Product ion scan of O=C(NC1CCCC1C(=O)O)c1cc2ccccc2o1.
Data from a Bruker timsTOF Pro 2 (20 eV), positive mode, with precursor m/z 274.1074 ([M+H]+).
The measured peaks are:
95.049 100 C6H7O+
145.030 4 C9H5O2+
162.056 13 C9H8NO2+
256.097 81 C15H14NO3+
